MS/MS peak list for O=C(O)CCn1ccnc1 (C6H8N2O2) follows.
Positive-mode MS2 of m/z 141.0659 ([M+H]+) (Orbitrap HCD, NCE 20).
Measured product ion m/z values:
strong (30-100%) | 141.066 [C6H9N2O2+]
medium (5-30%) | 69.044 [C3H5N2+]; 73.028 [C3H5O2+]
